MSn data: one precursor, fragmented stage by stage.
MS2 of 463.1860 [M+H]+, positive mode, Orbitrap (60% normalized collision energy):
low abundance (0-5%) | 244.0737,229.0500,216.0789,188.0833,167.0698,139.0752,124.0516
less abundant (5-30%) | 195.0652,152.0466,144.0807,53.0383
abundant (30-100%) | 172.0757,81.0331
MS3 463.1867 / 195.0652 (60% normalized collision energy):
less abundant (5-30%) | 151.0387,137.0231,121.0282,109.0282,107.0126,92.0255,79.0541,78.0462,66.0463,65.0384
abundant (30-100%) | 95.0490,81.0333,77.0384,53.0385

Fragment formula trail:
C26H27N2O6+, minus C16H16N2O2 gives C10H11O4+
Formula	C26H26N2O6
Smiles	COc1cc(C(=O)N(Cc2ccco2)Cc2cc3ccc(C)cc3[nH]c2=O)cc(OC)c1OC
